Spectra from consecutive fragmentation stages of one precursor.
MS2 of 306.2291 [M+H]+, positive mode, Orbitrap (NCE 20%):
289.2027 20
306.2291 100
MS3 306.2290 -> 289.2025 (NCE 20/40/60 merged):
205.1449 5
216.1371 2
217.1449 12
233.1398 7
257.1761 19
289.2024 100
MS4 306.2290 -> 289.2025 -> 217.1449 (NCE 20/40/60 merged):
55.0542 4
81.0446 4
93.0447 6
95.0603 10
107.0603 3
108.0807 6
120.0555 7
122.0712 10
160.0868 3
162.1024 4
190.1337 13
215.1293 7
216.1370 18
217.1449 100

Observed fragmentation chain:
C16H28N5O+ -(H3N)-> C16H25N4O+ -(C4H8O)-> C12H17N4+
Empirical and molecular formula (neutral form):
C16H27N5O
Which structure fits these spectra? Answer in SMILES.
C1CN(c2cc(N3CC(OC)CC3CN)ncn2)CCC1C
